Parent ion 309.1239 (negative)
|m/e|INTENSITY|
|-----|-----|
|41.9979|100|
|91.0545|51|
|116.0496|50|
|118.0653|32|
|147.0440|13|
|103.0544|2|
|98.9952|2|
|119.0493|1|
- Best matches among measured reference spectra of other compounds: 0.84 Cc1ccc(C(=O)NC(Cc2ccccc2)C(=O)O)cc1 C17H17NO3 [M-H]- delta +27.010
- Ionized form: [M-H]-
- Neutral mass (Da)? 310.1317
- MolecularFormula: C18H18N2O3
- Precursor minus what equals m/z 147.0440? C9H10N2O
- Characteristic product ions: 41.9979 = cyanate
- What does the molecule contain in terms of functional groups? carboxylic acid; urea; benzene ring
- Identify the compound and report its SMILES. O=C(O)C(Cc1ccccc1)NC(=O)N1CCc2ccccc21
- Instrument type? Orbitrap ID-X
- Which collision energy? 60% (normalized)
